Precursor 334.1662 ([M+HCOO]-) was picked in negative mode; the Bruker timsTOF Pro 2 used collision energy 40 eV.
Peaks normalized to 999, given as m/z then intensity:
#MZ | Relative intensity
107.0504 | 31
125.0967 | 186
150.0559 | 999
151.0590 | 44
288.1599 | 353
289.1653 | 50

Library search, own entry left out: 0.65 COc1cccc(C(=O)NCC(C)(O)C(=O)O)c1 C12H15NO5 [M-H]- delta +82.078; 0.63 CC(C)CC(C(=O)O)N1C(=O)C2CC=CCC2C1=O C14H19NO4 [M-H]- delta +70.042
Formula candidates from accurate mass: C17H23NO3 (+0.7 ppm), C15H25F2NS (+1.5 ppm), C10H23N7OS (-1.7 ppm), C12H23F4NO2 (+5.2 ppm); 12 CHNOPSFCl formulas within 10 ppm
MolecularFormula: C17H23NO3
Molecular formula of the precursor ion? C18H24NO5-
Can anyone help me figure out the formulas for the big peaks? 288.1599 C17H22NO3-, 150.0559 C8H8NO2-, 125.0967 C8H13O-, 107.0504 C7H7O-
Output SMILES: COc1cccc(C(=O)NCCC2(O)CC3CCC2C3)c1
